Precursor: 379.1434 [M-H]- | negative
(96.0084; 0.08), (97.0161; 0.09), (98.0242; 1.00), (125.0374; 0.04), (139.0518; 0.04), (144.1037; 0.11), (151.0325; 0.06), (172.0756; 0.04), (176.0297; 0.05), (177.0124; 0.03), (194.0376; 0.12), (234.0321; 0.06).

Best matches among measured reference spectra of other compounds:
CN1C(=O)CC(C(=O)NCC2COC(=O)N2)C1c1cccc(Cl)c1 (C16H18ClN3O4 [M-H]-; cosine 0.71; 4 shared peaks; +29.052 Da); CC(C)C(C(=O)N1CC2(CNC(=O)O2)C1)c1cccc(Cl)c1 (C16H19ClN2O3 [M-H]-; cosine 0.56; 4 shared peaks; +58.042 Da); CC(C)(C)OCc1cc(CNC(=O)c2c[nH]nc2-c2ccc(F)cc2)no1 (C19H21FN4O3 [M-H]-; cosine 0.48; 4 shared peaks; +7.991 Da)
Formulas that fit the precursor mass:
C19H31Cl2FS (-0.2 ppm), C19H25ClN2O4 (+1.0 ppm), C16H27F2N2O2PS (+2.1 ppm); 110 CHNOPSFCl formulas within 10 ppm
Which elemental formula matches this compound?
C19H25ClN2O4
MS2 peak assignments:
234.0321 C12H9ClNO2-, 194.0376 C10H9ClNO-, 144.1037 C7H14NO2-, 98.0242 C4H4NO2-, 96.0084 C4H2NO2-
Rings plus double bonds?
8
List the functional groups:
carboxylic acid, amide, lactam, benzene ring, aryl chloride
Give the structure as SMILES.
CCC(CC)(CNC(=O)C1CC(=O)N(C)C1c1cccc(Cl)c1)C(=O)O
Molecule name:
2-({[2-(3-chlorophenyl)-1-methyl-5-oxopyrrolidin-3-yl]formamido}methyl)-2-ethylbutanoic acid
Instrument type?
Bruker timsTOF Pro 2
Energy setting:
60 eV
CCS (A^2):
193.6
